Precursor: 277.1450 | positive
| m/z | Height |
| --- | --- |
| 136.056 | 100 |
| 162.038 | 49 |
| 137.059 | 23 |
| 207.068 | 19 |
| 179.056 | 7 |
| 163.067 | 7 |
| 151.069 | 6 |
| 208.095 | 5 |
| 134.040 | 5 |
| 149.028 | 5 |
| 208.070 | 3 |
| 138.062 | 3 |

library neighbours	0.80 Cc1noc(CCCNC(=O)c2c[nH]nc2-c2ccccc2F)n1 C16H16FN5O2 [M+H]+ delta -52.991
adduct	[M+H]+
formula	C14H17FN4O
precursor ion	C14H18FN4O+
smiles	CCC(C)(C)NC(=O)c1cn(-c2ccc(F)cc2)nn1
name	1-(4-fluorophenyl)-N-(2-methylbutan-2-yl)-1H-1,2,3-triazole-4-carboxamide
instrument	Bruker timsTOF Pro 2
collision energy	20 eV
ccs	167.6
